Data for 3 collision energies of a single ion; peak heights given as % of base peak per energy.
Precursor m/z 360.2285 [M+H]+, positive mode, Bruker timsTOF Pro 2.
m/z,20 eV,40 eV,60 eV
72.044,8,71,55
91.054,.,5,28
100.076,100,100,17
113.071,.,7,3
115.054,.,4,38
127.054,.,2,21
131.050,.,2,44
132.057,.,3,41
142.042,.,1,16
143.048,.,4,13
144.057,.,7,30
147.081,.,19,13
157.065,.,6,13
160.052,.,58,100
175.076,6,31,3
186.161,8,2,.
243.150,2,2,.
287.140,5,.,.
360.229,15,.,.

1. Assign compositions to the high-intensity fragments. 175.076 C11H11O2+, 157.065 C11H9O+, 147.081 C10H11O+, 143.048 C10H7O+, 131.050 C9H7O+, 127.054 C10H7+, 115.054 C9H7+, 100.076 C5H10NO+
2. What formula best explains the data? C20H29N3O3
3. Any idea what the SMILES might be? CCN(CC)C(=O)N1CCN(C(=O)C2CC2c2cccc(OC)c2)CC1
